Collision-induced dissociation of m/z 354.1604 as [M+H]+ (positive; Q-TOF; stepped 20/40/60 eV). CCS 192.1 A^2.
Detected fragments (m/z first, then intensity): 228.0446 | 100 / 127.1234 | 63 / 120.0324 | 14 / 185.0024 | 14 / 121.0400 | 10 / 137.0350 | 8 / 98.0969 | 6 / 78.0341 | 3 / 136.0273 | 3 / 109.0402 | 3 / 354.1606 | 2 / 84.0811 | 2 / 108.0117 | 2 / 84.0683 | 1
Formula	C15H23N5O3S
Groups	tertiary amine, sulfonamide, urea, pyridine, piperazine
Smiles	CN(C)S(=O)(=O)c1ccc(NC(=O)N2CCN(C3CC3)CC2)nc1
